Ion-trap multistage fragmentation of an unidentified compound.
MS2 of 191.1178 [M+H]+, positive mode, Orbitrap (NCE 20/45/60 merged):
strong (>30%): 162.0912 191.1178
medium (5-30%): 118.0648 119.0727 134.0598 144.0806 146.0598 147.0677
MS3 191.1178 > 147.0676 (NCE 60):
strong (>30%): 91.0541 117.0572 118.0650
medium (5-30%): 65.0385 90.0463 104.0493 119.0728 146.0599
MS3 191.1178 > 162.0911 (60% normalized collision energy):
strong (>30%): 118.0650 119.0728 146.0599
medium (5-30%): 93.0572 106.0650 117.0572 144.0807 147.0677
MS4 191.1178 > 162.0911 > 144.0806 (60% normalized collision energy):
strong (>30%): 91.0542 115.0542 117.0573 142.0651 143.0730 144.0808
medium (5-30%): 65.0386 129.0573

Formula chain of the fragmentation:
C11H15N2O+ -(C2H6N)-> C9H9NO+
C11H15N2O+ -(CH3N)-> C10H12NO+ -(H2O)-> C10H10N+
Q: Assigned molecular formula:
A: C11H14N2O
Q: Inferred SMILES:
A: c1cnc2c(c1)COC21CCNCC1
Q: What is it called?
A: 5H-Spiro[furo[3,4-b]pyridine-7,4'-piperidine]
